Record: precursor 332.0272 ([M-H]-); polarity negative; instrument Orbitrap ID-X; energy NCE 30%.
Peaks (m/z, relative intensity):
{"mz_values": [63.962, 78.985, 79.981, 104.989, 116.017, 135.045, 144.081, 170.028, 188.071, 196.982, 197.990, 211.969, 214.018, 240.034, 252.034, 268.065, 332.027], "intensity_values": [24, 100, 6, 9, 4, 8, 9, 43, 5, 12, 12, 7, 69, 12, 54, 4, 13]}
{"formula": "C12H15NO6S2", "smiles": "O=C(O)c1ccc(CS(=O)(=O)NC2CCS(=O)(=O)C2)cc1"}
